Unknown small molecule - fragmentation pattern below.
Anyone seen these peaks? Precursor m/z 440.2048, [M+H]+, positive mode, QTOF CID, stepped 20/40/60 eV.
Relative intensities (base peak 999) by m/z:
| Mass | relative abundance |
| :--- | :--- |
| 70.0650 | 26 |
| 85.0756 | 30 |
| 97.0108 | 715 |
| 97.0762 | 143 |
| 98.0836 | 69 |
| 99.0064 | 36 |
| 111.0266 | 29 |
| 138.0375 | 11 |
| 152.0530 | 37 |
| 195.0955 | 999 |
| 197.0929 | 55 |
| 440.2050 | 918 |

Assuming [M+H]+, what neutral mass results? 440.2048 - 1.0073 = 439.1975 Da.
Q: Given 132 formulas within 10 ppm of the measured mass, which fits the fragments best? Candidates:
C13H26F5N7O4 +2.0 ppm, 100%
C21H33N3O3S2 +2.7 ppm, 100%
C19H30FN7S2 -2.9 ppm, 100%
C17H33N3O8S -3.0 ppm, 100%
C13H29N9O6S +3.1 ppm, 100%
Same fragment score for C21H33N3O3S2 and C13H26F5N7O4; reported formula C21H33N3O3S2 (error +2.7 ppm, RDBE 7).
Fragment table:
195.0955 C10H15N2S+, loss of C11H19NO3S
152.0530 C8H10NS+, loss of C13H24N2O3S
98.0836 C5H10N2+, loss of C16H24NO3S2
97.0762 C5H9N2+, loss of C16H25NO3S2
97.0108 C5H5S+, loss of C16H29N3O3S
What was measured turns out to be C1(N(C(=O)CN2CCN(Cc3ccsc3)CC2)C2CCS(=O)(=O)C2)CCCCC1, i.e. C21H33N3O3S2.
